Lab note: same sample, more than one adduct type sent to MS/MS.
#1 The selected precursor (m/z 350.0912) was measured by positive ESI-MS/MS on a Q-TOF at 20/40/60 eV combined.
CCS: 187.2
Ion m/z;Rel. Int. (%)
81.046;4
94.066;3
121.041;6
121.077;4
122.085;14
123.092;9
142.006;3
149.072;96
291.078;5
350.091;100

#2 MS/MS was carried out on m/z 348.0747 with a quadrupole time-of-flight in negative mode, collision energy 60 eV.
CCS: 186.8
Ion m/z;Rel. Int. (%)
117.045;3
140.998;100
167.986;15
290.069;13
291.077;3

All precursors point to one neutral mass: 349.0839 from 350.0912 as [M+H]+, 349.0820 from 348.0747 as [M-H]-.
Q: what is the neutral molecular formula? C16H16ClN3O4. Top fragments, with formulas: from the [M+H]+ precursor, 149.072 C8H9N2O+, 123.092 C7H11N2+, 122.085 C7H10N2+, 121.041 C6H5N2O+, 81.046 C4H5N2+. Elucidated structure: O=C(O)COc1ccc(NC(=O)c2cnn3c2CCCC3)cc1Cl.
